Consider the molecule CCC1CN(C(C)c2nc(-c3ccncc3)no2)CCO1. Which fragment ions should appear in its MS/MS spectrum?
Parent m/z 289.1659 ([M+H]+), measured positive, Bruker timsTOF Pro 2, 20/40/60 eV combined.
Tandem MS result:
70.065 : 4% C4H8N+
98.096 : 3% C6H12N+
105.045 : 21%
113.083 : 4%
121.040 : 6% C6H5N2O+
142.123 : 100% C8H16NO+
148.050 : 11% C7H6N3O+
289.167 : 13% C15H21N4O2+
Collision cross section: 180.3
